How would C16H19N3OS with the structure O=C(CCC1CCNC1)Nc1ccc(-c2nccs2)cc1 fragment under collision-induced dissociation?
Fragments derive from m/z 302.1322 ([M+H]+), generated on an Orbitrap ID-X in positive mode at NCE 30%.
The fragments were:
62.018	0.16
82.065	0.64
126.091	1.00
177.048	0.80
203.064	0.04
302.133	0.13
